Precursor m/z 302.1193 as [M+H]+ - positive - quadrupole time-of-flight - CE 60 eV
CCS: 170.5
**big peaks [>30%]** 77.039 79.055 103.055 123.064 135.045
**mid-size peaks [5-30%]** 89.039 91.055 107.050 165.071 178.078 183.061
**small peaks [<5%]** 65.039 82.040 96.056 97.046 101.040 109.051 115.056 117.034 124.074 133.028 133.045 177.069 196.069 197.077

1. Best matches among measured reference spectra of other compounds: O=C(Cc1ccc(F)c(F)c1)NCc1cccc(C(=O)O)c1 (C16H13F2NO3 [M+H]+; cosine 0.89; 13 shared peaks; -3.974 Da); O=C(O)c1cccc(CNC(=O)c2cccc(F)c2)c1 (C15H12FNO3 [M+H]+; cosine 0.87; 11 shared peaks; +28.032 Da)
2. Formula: C17H16FNO3
3. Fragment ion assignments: 107.050 C7H7O+, 91.055 C7H7+, 89.039 C7H5+, 79.055 C6H7+, 77.039 C6H5+
4. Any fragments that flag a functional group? 91.055 = benzyl/tropylium, 77.039 = phenyl
5. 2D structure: CC(C(=O)NCc1cccc(C(=O)O)c1)c1ccccc1F
6. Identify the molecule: 3-{[2-(2-fluorophenyl)propanamido]methyl}benzoic acid
